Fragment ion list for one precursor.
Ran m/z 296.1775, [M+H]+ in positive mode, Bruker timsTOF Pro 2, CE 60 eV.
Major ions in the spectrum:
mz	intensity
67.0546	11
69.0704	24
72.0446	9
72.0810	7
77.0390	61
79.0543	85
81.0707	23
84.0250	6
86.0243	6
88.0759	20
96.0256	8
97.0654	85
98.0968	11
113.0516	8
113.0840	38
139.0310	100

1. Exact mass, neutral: 295.1696
2. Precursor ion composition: C15H23FN3O2+
3. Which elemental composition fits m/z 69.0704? C5H9+
4. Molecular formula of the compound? C15H22FN3O2
5. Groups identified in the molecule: urea, pyridine, aryl fluoride
6. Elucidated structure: CCCN(CC1CCCCO1)C(=O)Nc1ccncc1F
7. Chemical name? 1-(3-fluoropyridin-4-yl)-3-[(oxan-2-yl)methyl]-3-propylurea
